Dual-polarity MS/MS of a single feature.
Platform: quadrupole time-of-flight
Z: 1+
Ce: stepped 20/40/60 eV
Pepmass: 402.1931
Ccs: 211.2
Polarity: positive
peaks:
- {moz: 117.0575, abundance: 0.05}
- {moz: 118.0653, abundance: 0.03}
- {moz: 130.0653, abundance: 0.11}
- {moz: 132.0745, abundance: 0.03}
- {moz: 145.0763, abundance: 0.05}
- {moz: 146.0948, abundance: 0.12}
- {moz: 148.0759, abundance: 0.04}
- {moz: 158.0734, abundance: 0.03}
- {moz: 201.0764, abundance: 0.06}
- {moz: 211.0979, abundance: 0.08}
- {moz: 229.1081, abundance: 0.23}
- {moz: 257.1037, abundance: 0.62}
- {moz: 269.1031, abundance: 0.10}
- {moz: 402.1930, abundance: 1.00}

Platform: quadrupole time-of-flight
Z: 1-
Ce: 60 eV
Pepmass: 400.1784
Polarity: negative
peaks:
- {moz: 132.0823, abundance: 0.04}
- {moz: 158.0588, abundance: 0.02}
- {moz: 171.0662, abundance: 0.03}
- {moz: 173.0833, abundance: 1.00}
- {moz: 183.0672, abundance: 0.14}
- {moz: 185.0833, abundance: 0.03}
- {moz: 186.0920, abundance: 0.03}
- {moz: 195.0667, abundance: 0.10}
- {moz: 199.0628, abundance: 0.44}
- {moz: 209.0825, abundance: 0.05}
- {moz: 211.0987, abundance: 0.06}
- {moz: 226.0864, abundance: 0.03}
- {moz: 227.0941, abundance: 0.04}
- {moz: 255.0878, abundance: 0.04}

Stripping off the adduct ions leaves 401.1858 from 402.1931 as [M+H]+; 401.1857 from 400.1784 as [M-H]-.
- Formula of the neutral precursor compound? C23H23N5O2
- Can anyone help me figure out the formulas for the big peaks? from the [M-H]- precursor, 211.0987 C12H11N4-, 199.0628 C10H7N4O-, 195.0667 C11H7N4-, 183.0672 C10H7N4-, 173.0833 C9H9N4-
- Translate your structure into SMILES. Cc1c(-c2ccncc2)n[nH]c1NC(=O)C1CC(=O)N(c2ccc3c(c2)CCC3)C1
